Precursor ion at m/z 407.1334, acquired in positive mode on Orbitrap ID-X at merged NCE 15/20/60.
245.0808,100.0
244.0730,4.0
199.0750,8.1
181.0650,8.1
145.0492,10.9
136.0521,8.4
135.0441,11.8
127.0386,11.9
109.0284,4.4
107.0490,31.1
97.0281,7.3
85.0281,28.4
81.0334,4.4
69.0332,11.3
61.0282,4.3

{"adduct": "[M+H]+", "candidate_formulas": "C20H22O9 (-0.6 ppm), C18H22ClF3N2O3 (-2.4 ppm), C14H28Cl2N2O7 (-3.0 ppm); 90 CHNOPSFCl formulas within 5 ppm", "formula": "C20H22O9", "precursor_ion": "C20H23O9+", "fragments": "245.0808 C14H13O4+, 107.0490 C7H7O+, 85.0281 C4H5O2+", "neutral_losses": "C6H10O5 (an anhydrohexose) to 245.0808", "class": "Stilbenes / Stilbene glycosides", "name": "Astringin", "smiles": "OCC1OC(Oc2cc(O)cc(C=Cc3ccc(O)c(O)c3)c2)C(O)C(O)C1O"}
